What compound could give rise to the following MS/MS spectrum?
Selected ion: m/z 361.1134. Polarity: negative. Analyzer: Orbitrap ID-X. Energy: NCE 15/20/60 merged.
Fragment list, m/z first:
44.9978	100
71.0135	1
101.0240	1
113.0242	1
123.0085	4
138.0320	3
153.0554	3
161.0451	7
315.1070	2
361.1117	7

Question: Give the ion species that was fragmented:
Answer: [M+HCOO]-
Question: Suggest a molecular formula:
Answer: C14H20O8
Question: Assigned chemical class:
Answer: Organooxygen compounds / Carbohydrates and carbohydrate conjugates
Question: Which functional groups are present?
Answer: alcohol, methoxy, glycoside, benzene ring
Question: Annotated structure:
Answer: COc1ccc(OC2OC(CO)C(O)C(O)C2O)cc1OC
Question: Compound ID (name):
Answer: 3,4-Dimethoxyphenyl beta-D-glucoside
